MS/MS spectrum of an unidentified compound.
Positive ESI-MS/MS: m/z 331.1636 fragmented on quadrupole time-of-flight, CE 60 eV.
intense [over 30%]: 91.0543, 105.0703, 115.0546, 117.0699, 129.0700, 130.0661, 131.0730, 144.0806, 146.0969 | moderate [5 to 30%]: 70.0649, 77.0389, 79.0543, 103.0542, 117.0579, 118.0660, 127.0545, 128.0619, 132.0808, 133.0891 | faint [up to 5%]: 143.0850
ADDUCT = [M+H]+
DIAGNOSTIC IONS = 91.0543 = benzyl/tropylium
FORMULA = C16H21F3N2O2
GROUPS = amide, tertiary amine, benzene ring, morpholine, trifluoromethyl
SMILES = CC1COC(c2ccccc2)C(C)N1CC(=O)NCC(F)(F)F
